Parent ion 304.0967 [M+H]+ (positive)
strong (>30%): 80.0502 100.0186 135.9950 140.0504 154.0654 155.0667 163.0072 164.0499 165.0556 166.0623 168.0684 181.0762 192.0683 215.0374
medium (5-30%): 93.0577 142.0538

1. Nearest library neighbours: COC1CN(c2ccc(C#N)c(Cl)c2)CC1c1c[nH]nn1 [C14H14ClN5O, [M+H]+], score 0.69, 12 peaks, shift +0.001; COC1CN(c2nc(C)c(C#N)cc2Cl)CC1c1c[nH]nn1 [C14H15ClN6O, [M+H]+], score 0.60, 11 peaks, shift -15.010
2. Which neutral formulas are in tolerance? C14H14ClN5O (+2.4 ppm), C15H9N7O (+8.5 ppm), C17H10FN5 (-8.6 ppm); 53 CHNOPSFCl formulas within 10 ppm
3. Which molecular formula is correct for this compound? C14H14ClN5O
4. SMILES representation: COC1CN(c2cc(Cl)ccc2C#N)CC1c1c[nH]nn1
5. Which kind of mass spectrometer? Bruker timsTOF Pro 2
6. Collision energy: 60 eV
7. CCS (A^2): 168.1
